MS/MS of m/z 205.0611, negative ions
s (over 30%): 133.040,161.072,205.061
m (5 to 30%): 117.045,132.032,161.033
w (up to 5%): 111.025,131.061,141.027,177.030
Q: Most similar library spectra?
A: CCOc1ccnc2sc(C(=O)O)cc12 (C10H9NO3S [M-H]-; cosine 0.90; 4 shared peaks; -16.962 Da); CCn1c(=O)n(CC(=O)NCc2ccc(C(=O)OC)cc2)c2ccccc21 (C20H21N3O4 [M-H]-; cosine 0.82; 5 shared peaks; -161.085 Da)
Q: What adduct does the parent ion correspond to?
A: [M-H]-
Q: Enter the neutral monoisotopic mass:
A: 206.0691
Q: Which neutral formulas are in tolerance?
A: C5H11ClN6O (+0.4 ppm), C5H10F4N2O2 (+2.6 ppm), C8H12F2N2S (-2.7 ppm), C10H10N2O3 (-3.7 ppm), C10H13ClF2 (+4.8 ppm)
Q: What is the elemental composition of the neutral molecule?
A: C10H10N2O3
Q: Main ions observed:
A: 161.072 C9H9N2O-, 133.040 C7H5N2O-, 132.032 C7H4N2O-, 131.061 C8H7N2-, 117.045 C7H5N2-
Q: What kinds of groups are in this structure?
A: carboxylic acid; benzene ring; imidazole
Q: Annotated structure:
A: CCn1c(=O)[nH]c2ccc(C(=O)O)cc21
Q: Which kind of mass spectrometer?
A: Orbitrap ID-X
Q: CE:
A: stepped or merged NCE 20/30/60
